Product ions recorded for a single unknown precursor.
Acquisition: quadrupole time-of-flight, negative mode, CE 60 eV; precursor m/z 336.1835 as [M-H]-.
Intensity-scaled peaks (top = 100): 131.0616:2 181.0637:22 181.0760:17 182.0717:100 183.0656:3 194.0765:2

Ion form [M-H]-; neutral M computed as 336.1835 + 1.0073 = 337.1908.
The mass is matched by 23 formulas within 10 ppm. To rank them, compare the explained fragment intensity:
C19H23N5O +1.5 ppm, 99%
C11H27N7O3S +3.5 ppm, 98%
C19H28FNOS +9.5 ppm, 72%
Going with C19H23N5O here - most fragments fit it, +1.5 ppm off, RDBE 11.
Explained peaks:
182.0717 C11H8N3-, loss of C8H14N2O
181.0760 C12H9N2-, loss of C7H13N3O
Substructure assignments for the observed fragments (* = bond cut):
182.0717 *Nc1c(C#N)cnc2c(C)cccc12
181.0760 *CCNc1c(*)cnc2c(C)cccc12
ID: CC(=O)N1CCN(CCNc2c(C#N)cnc3c(C)cccc23)CC1  FORMULA: C19H23N5O
